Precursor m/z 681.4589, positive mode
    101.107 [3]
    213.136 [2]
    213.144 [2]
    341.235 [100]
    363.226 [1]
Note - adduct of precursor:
[2M+H]+
Molecular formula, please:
C20H28N4O
Formula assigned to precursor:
C40H57N8O2+
Determine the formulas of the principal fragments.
341.235 C20H29N4O+
Compound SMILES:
CN1CCN(C(=O)Cc2ccc(NC3CCCC(C#N)C3)cc2)CC1
Instrument:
Bruker timsTOF Pro 2
Collision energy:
40 eV
CCS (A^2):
267.0
